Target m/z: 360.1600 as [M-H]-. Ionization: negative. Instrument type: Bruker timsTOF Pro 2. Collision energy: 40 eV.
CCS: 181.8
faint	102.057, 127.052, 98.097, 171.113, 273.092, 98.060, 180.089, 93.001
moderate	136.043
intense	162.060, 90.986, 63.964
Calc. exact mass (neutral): 361.1671
Note: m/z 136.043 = C4H10NO2S-
Which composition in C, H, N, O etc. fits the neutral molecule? C15H27N3O5S
What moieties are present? amide, urea, morpholine
Give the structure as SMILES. N(C(=O)N1CCS(=O)(=O)CCC1C)C(CC)C(=O)N1CCOCC1
